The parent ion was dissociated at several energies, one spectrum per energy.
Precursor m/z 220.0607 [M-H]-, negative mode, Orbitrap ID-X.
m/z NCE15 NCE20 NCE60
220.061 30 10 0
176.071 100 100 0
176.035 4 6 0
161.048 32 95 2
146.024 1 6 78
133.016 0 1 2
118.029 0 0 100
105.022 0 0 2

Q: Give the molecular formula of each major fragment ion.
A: 176.071 C10H10NO2-; 161.048 C9H7NO2-; 146.024 C8H4NO2-
Q: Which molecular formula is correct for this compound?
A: C11H11NO4
Q: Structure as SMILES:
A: OC(=O)c1cc2cc(OC)cc(OC)c2[nH]1
